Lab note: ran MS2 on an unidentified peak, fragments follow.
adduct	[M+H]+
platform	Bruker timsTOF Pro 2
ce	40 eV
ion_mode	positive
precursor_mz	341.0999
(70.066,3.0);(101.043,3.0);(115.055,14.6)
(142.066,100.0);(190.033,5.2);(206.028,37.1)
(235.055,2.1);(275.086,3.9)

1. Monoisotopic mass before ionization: 340.0915
2. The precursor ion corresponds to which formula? C15H21N2O3S2+
3. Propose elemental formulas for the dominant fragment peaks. 275.086 C14H15N2O2S+; 206.028 C10H8NO2S+; 190.033 C10H8NOS+; 142.066 C10H8N+; 101.043 C5H9S+
4. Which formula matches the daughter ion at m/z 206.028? C10H8NO2S+
5. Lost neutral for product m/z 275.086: CH6OS
6. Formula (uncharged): C15H20N2O3S2
7. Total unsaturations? 7
8. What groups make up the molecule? alcohol; sulfonamide; thioether; benzene ring; pyridine
9. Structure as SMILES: c12cccc(S(=O)(=O)NCC(C)(O)CSC)c1ncc(C)c2
10. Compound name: N-[2-hydroxy-2-methyl-3-(methylsulfanyl)propyl]-3-methylquinoline-8-sulfonamide
